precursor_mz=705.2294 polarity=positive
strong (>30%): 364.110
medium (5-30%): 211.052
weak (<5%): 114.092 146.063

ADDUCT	[2M+Na]+
FORMULA	C18H19N3O2S
SMILES	CN(C)C(=O)CCCSc1nnc(-c2cccc3ccccc23)o1
INSTRUMENT	Bruker timsTOF Pro 2
COLLISION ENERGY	40 eV
CCS	246.4
